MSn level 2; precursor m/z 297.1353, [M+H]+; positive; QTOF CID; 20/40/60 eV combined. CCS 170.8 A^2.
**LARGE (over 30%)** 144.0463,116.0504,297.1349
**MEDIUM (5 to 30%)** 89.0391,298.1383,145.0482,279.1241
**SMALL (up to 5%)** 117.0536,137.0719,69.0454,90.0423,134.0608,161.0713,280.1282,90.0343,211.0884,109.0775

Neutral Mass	296.1273
Precursor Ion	C16H17N4O2+
Fragments	279.1241 C16H15N4O+, 144.0463 C9H6NO+, 137.0719 C7H9N2O+, 116.0504 C8H6N+, 89.0391 C7H5+
Neutral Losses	H2O (water) to 279.1241
Formula	C16H16N4O2
Rdbe	11
Groups	amide; alcohol; nitrile; benzene ring; pyrazole
Smiles	N#CCc1cccc(C(=O)NC2CC(O)C2n2cccn2)c1
Name	3-(cyanomethyl)-N-[(1S,2R,3R)-3-hydroxy-2-(1H-pyrazol-1-yl)cyclobutyl]benzamide
